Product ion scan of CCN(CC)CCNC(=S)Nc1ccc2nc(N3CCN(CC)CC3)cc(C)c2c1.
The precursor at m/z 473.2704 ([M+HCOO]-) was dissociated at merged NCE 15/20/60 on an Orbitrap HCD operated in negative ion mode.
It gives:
strong (>30%): 427.264 [C23H35N6S-]
medium (5-30%): 269.176 197.095
weak (<5%): 171.080 [C10H9N3-]
